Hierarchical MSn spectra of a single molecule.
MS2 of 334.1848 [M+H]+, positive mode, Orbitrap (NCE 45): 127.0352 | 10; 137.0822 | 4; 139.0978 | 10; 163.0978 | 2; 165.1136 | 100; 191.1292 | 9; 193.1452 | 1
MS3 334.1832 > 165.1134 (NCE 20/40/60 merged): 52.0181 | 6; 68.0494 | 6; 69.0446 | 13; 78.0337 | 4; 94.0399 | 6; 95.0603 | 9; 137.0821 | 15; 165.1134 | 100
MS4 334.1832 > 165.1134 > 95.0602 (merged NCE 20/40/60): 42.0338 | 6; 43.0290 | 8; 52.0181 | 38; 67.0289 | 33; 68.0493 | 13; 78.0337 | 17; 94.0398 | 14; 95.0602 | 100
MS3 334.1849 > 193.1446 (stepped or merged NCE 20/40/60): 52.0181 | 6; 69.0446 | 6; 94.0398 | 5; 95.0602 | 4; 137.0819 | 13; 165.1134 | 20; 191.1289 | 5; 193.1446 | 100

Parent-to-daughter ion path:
C17H22F2N5+ -(C9H9F2N)-> C8H13N4+ -(C3H6N2)-> C5H7N2+
C17H22F2N5+ -(C7H5F2N)-> C10H17N4+
formula	C17H21F2N5
smiles	CCNc1ccnc(N2CCN(Cc3ccc(F)c(F)c3)CC2)n1
